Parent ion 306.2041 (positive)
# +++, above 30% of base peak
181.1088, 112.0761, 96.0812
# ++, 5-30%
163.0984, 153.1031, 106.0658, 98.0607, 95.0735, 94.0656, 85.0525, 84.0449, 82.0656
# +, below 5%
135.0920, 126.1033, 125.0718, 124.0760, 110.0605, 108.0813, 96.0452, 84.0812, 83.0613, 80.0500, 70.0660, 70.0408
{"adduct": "[M+H]+", "neutral_mass": "305.1964", "candidate_formulas": "C14H23N7O (+1.4 ppm), C13H28ClN5O (-4.6 ppm), C9H23F4N7 (+5.6 ppm), C18H27NO3 (-7.4 ppm), C11H27N7OS (-9.7 ppm); 13 CHNOPSFCl formulas within 10 ppm", "formula": "C14H23N7O", "fragments": "181.1088 C8H13N4O+, 112.0761 C6H10NO+, 98.0607 C5H8NO+, 96.0812 C6H10N+, 82.0656 C5H8N+", "diagnostic_ions": "70.0660 = pyrrolinium (proline/pyrrolidine immonium)", "smiles": "n1(CC(C)C)ncnc1CN1CCC(O)(Cn2ccnn2)C1", "instrument": "Bruker timsTOF Pro 2", "collision_energy": "40 eV", "ccs": "171.0"}
